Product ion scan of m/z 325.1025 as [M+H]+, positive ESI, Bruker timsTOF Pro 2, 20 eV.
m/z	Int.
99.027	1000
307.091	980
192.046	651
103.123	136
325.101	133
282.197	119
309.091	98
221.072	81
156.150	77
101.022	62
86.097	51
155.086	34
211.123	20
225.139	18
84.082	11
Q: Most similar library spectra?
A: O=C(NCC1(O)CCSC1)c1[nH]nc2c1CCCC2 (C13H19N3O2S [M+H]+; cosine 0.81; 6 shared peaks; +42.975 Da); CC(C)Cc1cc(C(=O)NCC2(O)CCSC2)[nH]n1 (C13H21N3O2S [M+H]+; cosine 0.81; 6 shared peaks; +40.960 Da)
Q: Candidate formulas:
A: C15H17FN2O3S (+2.6 ppm), C26H12 (+4.1 ppm), C13H19F2O5P (+4.3 ppm); 77 CHNOPSFCl formulas within 10 ppm
Q: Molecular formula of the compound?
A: C15H17FN2O3S
Q: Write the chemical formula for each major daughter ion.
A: 307.091 C15H16FN2O2S+; 192.046 C10H7FNO2+; 99.027 C5H7S+
Q: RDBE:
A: 8
Q: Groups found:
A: amide; lactam; alcohol; thioether; benzene ring; aryl fluoride
Q: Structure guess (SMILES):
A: N(CC1(O)CCSC1)C(=O)c1cc2c(cc1F)NC(=O)CC2
